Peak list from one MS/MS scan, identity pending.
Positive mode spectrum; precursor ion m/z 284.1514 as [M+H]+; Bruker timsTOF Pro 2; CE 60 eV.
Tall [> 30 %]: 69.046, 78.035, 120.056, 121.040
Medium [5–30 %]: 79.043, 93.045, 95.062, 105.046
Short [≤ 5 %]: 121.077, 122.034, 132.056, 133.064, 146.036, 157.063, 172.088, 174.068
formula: C15H17N5O
smiles: CC(C)CC(c1nc(-c2ccncc2)no1)n1ccnc1
